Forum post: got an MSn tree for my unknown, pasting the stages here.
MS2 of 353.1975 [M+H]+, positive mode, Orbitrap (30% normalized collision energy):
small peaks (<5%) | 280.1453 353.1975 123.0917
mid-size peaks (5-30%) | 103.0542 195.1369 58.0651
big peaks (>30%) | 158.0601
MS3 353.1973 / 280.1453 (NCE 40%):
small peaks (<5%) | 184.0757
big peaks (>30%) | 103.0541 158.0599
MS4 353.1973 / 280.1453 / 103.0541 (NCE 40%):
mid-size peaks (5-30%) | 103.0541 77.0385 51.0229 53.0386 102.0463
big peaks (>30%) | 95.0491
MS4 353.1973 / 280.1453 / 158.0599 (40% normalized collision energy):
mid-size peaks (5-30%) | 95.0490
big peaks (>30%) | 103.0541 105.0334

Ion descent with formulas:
C20H25N4O2+, minus C3H7NO gives C17H18N3O+, minus C7H10N2 gives C10H8NO+
Q: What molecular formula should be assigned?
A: C20H24N4O2
Q: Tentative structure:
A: c1(-c2ccccc2)cnc(Cn2nc(C)c(C3COCCN3C)c2C)o1
